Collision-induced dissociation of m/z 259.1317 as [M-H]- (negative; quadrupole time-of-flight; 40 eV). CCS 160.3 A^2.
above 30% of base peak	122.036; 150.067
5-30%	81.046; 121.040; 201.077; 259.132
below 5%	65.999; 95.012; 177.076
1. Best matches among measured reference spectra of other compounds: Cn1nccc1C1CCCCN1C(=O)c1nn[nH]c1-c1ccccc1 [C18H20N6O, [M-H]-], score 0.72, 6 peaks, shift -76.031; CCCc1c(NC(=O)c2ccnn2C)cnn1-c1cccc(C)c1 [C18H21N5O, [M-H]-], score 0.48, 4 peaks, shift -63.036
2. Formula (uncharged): C12H16N6O
3. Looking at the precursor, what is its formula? C12H15N6O-
4. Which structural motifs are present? amide; piperidine; pyrazole
5. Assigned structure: Cn1nccc1C1CCCCN1C(=O)c1c[nH]nn1
